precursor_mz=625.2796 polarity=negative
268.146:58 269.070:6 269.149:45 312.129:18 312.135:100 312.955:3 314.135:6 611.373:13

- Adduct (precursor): [2M-H]-
- Monoisotopic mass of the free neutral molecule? 313.1426
- MolecularFormula: C17H19N3O3
- Precursor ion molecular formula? C34H37N6O6-
- Proposed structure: CCc1cc(C(=O)N2CC(CC(=O)O)c3ccccc32)n(C)n1
- Common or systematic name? 2-[1-(3-ethyl-1-methyl-1H-pyrazole-5-carbonyl)-2,3-dihydro-1H-indol-3-yl]acetic acid
- Which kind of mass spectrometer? Bruker timsTOF Pro 2
- Energy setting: 40 eV
- CCS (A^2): 247.5
